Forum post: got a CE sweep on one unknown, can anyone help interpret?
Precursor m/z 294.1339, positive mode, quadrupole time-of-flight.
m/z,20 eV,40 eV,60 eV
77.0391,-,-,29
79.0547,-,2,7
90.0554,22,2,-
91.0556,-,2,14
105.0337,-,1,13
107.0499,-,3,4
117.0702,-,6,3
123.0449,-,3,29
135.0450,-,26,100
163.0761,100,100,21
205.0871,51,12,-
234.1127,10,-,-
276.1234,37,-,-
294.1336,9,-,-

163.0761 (C10H11O2+) is most intense at low collision energy but is overtaken by 135.0450 (C8H7O2+) at high collision energy.
adduct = [M+H]+
formula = C15H19NO5
name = 3-[3-(3,4-dihydro-2H-1,5-benzodioxepin-7-yl)propanamido]propanoic acid
smiles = O=C(O)CCNC(=O)CCc1ccc2c(c1)OCCCO2
